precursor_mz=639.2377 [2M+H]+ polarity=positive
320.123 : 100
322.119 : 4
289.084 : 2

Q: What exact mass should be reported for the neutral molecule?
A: 319.1155
Q: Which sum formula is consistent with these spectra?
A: C16H18FN3OS
Q: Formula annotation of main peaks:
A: 320.123 C16H19FN3OS+
Q: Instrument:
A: Bruker timsTOF Pro 2
Q: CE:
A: 20 eV
Q: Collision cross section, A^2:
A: 228.9
